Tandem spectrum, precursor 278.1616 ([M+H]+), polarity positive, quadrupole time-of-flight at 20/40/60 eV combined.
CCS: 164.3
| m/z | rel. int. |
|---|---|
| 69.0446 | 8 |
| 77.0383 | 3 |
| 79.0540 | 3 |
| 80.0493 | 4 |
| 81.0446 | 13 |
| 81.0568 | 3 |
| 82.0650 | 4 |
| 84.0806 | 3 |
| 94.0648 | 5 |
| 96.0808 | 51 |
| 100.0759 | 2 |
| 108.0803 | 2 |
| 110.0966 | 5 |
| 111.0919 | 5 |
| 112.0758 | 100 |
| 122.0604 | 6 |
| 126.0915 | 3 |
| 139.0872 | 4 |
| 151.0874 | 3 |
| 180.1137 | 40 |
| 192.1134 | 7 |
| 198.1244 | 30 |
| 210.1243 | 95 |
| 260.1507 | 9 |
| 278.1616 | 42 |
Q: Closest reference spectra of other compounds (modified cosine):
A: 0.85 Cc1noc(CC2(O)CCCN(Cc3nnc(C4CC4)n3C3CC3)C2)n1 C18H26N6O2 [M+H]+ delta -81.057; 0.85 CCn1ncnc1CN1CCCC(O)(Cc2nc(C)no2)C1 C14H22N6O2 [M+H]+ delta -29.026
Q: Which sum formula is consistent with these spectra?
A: C13H19N5O2
Q: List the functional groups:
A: alcohol; tertiary amine; piperidine; imidazole
Q: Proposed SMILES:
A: Cc1noc(CC2(O)CCCN(Cc3ncc[nH]3)C2)n1
